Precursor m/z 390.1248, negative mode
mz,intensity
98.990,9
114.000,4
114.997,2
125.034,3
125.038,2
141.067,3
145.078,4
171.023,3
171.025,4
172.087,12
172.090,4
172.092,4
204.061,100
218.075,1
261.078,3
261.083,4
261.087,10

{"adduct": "[M+HCOO]-", "formula": "C16H19N5O2S", "groups": "amide; lactam; thioether; benzene ring", "smiles": "c1(CC)ccccc1-n1cnnc1SCC(=O)NC1CNC(=O)C1", "instrument": "Bruker timsTOF Pro 2", "collision_energy": "40 eV", "ccs": "186.6"}
